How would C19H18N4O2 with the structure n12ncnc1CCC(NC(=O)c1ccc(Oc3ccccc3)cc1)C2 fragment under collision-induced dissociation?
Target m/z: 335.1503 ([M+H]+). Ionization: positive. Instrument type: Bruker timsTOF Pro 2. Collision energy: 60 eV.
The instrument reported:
s (over 30%): 141.0703 [C11H9+] 115.0545 197.0600 [C13H9O2+]
m (5 to 30%): 122.0717 [C6H8N3+] 96.0557 [C4H6N3+] 78.0342 [C5H4N+]
